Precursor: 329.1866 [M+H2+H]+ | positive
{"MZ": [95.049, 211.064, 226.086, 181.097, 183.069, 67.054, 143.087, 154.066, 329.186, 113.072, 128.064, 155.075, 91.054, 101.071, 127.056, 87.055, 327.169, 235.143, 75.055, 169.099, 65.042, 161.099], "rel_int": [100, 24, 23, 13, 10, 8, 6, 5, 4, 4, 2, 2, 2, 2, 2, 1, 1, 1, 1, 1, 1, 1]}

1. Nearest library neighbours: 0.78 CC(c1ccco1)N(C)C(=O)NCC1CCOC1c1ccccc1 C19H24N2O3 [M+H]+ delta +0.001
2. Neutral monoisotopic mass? 326.1630
3. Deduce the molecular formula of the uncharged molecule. C19H22N2O3
4. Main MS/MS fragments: 226.086 C14H12NO2+; 211.064 C13H9NO2+; 183.069 C12H9NO+; 95.049 C6H7O+; 67.054 C5H7+
5. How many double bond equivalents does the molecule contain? 10
6. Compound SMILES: COc1ccccc1Nc1ccccc1C(=O)NC1CC(CO)C1
7. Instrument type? Bruker timsTOF Pro 2
8. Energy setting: stepped 20/40/60 eV
9. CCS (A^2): 178.6
